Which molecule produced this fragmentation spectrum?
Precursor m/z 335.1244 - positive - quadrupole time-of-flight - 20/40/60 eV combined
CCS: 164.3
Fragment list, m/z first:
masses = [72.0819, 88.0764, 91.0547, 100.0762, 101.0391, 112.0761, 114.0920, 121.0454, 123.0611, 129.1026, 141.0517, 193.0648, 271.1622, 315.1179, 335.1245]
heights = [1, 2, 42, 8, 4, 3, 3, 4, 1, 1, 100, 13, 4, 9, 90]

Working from [M+H]+: M = 335.1244 - 1.0073 = 334.1171 Da.
Taking C14H20F2N2O3S from the 77 candidates at 10 ppm (+2.6 ppm error, RDBE 5).
Annotated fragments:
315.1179 C14H20FN2O3S+, loss of hydrogen fluoride (FH)
141.0517 C8H7F2+, loss of C6H14N2O3S
114.0920 C6H12NO+, loss of C8H9F2NO2S
101.0391 C8H5+, loss of C6H16F2N2O3S
100.0762 C5H10NO+, loss of C9H11F2NO2S; methylene-morpholinium
91.0547 C7H7+, loss of C7H14F2N2O3S; benzyl/tropylium
Possible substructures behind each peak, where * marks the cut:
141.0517 *Cc1ccc(C(F)F)cc1
114.0920 *CC1CN(C)CCO1
100.0762 *C1CN(C)CCO1
91.0547 *Cc1ccc(*)cc1
The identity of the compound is CN1CCOC(CNS(=O)(=O)Cc2ccc(C(F)F)cc2)C1, formula C14H20F2N2O3S.
